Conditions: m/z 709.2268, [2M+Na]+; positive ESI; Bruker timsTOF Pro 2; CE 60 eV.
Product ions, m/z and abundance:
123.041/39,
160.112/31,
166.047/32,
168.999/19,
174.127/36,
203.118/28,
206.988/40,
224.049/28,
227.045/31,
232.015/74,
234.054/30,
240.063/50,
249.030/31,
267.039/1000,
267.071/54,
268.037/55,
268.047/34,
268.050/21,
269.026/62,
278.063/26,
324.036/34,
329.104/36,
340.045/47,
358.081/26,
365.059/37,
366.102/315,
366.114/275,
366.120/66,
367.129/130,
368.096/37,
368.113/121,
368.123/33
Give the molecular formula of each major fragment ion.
249.030 C9H10N2NaO3S+, 166.047 C6H9NNaO3+
Fragment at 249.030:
C9H10N2NaO3S+
Suggest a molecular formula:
C14H21N3O5S
What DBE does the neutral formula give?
6
Connectivity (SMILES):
Cc1cc(NC(=O)C(C)SCC(=O)NC(C(=O)O)C(C)C)no1
